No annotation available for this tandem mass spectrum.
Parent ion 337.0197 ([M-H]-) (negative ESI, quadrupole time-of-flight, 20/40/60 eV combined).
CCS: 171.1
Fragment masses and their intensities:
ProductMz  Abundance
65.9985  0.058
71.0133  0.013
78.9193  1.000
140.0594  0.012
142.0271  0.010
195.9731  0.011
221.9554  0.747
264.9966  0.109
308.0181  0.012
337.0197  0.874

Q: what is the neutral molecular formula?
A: C14H15BrN2O3
Q: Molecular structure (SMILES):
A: CN(CCC(=O)O)Cc1ncc(-c2ccccc2Br)o1
